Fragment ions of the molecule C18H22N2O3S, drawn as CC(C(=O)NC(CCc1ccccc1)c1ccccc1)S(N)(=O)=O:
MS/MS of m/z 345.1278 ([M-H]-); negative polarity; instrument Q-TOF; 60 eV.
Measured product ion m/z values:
m/z	RelativeIntensity
108.0118	3
79.9813	100
78.9732	85
63.9620	6
61.9706	7
